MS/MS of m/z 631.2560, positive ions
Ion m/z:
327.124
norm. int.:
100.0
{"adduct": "[2M+Na]+", "neutral_mass": "304.1336", "formula": "C15H17FN4O2", "instrument": "Bruker timsTOF Pro 2", "collision_energy": "40 eV", "ccs": "248.6"}
